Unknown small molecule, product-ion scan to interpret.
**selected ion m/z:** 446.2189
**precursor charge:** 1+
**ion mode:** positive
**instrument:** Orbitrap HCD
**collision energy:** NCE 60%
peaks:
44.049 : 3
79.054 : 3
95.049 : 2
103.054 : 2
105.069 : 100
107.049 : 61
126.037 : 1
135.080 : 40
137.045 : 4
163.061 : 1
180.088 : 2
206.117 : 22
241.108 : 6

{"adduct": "[M+H]+", "formula": "C25H27N5O3", "smiles": "CCOc1ccc(CC(=O)NCCn2ncc3c(=O)n(Cc4ccccc4C)cnc32)cc1"}
